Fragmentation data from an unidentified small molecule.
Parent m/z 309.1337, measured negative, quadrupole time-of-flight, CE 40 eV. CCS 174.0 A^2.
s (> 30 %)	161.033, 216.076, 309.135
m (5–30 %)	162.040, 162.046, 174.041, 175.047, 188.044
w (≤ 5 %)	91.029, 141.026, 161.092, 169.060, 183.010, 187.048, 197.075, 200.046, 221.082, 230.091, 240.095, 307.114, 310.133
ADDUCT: [M-H]-
FORMULA: C15H17F3N4
GROUPS: tertiary amine, pyridine, piperidine, imidazole, trifluoromethyl
SMILES: FC(F)(F)c1c[nH]c(C2CCN(Cc3cccnc3)CC2)n1
